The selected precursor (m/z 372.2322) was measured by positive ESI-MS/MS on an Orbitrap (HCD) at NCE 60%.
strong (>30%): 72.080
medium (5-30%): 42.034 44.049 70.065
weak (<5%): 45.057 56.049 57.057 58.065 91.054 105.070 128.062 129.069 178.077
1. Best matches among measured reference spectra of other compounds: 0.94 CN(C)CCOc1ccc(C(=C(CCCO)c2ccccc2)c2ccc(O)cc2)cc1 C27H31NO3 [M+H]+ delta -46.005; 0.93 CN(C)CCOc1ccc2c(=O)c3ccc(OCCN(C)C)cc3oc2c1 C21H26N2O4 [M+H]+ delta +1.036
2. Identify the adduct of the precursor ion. [M+H]+
3. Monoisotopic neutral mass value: 371.2249
4. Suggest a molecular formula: C26H29NO
5. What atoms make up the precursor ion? C26H30NO+
6. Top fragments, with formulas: 72.080 C4H10N+, 70.065 C4H8N+, 57.057 C3H7N+, 44.049 C2H6N+, 42.034 C2H4N+
7. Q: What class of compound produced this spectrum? Phenylpropanoids and polyketides > Stilbenes
8. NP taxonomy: Shikimates and Phenylpropanoids / Flavonoids
9. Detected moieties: tertiary amine; benzene ring
10. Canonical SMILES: CCC(=C(c1ccccc1)c1ccc(OCCN(C)C)cc1)c1ccccc1
11. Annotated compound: tamoxifen
12. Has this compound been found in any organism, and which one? Streptomyces nigra, Aspergillus sclerotiorum
